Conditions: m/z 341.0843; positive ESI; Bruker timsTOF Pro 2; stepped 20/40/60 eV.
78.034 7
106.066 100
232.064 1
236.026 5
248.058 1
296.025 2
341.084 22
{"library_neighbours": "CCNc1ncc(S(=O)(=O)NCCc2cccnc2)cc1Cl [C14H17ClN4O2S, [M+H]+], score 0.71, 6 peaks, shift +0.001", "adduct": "[M+H]+", "candidate_formulas": "C14H17ClN4O2S (+2.8 ppm), C16H14F2O6 (+3.5 ppm), C10H16N2O11 (+4.7 ppm); 106 CHNOPSFCl formulas within 10 ppm", "formula": "C14H17ClN4O2S", "smiles": "CCNc1ncc(S(=O)(=O)NCCc2ccccn2)cc1Cl"}
